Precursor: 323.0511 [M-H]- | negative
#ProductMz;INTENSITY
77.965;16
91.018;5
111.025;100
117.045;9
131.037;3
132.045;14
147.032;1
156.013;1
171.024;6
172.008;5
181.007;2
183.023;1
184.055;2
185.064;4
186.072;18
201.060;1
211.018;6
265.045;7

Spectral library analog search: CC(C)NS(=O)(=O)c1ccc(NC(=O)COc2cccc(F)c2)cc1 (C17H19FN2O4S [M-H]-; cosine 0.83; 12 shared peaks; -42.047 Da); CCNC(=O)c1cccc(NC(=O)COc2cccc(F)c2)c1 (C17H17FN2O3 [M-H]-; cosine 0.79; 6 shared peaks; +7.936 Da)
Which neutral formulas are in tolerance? C14H13FN2O4S (+1.1 ppm), C9H16N4O5S2 (+6.7 ppm), C13H16F3O2PS (+7.1 ppm); 92 CHNOPSFCl formulas within 10 ppm
Formula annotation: C14H13FN2O4S
Identify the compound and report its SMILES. NS(=O)(=O)c1ccc(NC(=O)COc2ccc(F)cc2)cc1
Which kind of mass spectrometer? Bruker timsTOF Pro 2
CE: 40 eV
CCS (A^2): 175.9
